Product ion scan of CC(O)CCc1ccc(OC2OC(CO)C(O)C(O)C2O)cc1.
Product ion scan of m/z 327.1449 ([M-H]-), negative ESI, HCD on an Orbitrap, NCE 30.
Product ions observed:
INTENSE (above 30% of base peak): 101.0241, 165.0919 | MODERATE (5-30%): 44.9978, 59.0135, 71.0135, 73.0292, 83.0135, 85.0292, 89.0241, 99.0086, 113.0242, 327.1441 | FAINT (below 5%): 43.0186, 55.0185, 95.0138, 161.0454
